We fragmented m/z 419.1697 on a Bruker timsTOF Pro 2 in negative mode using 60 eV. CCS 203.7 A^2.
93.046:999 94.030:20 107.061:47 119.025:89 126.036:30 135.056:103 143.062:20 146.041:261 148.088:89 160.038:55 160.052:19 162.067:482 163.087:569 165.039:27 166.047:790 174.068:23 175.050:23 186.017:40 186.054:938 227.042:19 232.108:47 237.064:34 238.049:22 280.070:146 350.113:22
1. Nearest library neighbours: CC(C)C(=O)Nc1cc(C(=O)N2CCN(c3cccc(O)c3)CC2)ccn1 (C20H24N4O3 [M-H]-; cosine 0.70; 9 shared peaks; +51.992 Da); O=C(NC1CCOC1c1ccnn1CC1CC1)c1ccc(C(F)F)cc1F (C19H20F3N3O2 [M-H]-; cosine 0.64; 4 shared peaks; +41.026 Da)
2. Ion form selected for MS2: [M-H]-
3. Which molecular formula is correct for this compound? C21H23F3N4O2
4. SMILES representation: CC(C)C(=O)Nc1cc(C(=O)N2CCN(c3ccc(C(F)(F)F)cc3)CC2)ccn1
